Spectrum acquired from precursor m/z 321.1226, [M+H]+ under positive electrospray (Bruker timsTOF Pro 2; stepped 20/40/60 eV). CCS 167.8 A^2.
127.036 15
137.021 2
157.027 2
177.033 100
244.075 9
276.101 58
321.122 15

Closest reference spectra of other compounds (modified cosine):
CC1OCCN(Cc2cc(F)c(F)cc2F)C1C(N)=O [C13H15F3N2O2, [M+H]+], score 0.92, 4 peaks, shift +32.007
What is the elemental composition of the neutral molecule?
C14H16F4N2O2
Degree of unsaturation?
6
Top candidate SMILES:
COC1CC(C(N)=O)N(Cc2ccc(F)c(C(F)(F)F)c2)C1
